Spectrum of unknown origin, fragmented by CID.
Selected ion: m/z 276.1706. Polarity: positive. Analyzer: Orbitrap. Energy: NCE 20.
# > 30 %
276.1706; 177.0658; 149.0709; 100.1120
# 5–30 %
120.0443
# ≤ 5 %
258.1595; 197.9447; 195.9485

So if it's [M+H]+, the molecule itself is 276.1706 - 1.0073 = 275.1633 Da.
We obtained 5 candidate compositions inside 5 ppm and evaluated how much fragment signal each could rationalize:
C15H21N3O2 -0.2 ppm, 98%
C8H21N9S -2.7 ppm, 21%
C10H22ClN7 +2.9 ppm, 21%
C12H22FN3O3 -4.3 ppm, 21%
Flag: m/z 149.0709 has no C8H21N9S-derived formula; C15H21N3O2 gives C8H9N2O+.
The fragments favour C15H21N3O2 (-0.2 ppm; RDBE 7).
With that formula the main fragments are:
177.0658 C9H9N2O2+, loss of C6H13N
149.0709 C8H9N2O+, loss of C7H13NO
120.0443 C7H6NO+, loss of C8H16N2O
100.1120 C6H14N+, loss of C9H8N2O2
Structural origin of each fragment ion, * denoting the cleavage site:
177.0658 *C(=O)CNC(=O)c1cccnc1C
149.0709 *CNC(=O)c1cccnc1C
120.0443 *C(=O)c1cccnc1C
100.1120 *NC1CCCCC1
Our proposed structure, Cc1ncccc1C(=O)NCC(=O)NC1CCCCC1, matches the formula C15H21N3O2.
